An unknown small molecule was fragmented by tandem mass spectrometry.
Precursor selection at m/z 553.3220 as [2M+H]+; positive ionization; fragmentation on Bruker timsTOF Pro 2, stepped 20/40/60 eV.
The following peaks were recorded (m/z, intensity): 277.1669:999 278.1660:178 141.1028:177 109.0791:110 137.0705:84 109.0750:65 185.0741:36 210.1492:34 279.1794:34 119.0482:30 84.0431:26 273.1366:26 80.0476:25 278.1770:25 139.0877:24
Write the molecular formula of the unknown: C14H20N4O2
Best-matching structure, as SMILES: Cc1n[nH]c(C)c1CC(=O)N1CCCC2C(=O)NCC21
